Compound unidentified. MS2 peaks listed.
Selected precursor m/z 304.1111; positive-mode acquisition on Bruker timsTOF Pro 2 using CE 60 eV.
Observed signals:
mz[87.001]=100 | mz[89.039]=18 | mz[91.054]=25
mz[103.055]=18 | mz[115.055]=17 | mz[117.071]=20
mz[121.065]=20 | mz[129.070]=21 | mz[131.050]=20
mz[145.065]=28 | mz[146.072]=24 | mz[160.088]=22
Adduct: [M+H]+
Formula: C15H17N3O2S
Smiles: COc1ccc2c(c1)CCCC2CNC(=O)c1cnns1
Name: N-[(6-methoxy-1,2,3,4-tetrahydronaphthalen-1-yl)methyl]-1,2,3-thiadiazole-5-carboxamide
